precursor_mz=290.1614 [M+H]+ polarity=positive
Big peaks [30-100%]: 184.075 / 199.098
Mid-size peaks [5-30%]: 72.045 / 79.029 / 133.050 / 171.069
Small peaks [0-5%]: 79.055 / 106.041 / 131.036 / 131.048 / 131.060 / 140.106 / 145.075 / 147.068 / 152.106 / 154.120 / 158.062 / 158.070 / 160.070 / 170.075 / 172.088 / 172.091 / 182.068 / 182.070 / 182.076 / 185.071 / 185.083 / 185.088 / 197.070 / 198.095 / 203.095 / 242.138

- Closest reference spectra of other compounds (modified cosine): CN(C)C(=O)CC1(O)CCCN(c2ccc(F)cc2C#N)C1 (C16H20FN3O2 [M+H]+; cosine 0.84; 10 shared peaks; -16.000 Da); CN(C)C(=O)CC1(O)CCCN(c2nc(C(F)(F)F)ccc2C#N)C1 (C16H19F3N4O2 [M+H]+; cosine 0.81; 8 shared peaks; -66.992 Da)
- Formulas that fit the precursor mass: C14H19N5O2 (+0.9 ppm), C9H20ClN9 (+3.8 ppm), C9H19F4N5O (+5.4 ppm), C13H24ClN3O2 (-5.5 ppm); 12 CHNOPSFCl formulas within 10 ppm
- What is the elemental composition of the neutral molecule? C14H19N5O2
- Give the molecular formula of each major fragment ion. 199.098 C11H11N4+, 185.083 C10H9N4+, 172.088 C10H10N3+, 171.069 C9H7N4+, 133.050 C6H5N4+, 79.055 C6H7+, 79.029 C4H3N2+, 72.045 C3H6NO+
- What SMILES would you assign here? CN(C)C(=O)CC1(O)CCCN(c2nccnc2C#N)C1
- Title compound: 2-[1-(3-cyanopyrazin-2-yl)-3-hydroxypiperidin-3-yl]-N,N-dimethylacetamide
- Instrument: Bruker timsTOF Pro 2
- Which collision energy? 40 eV
- Collision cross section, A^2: 163.3
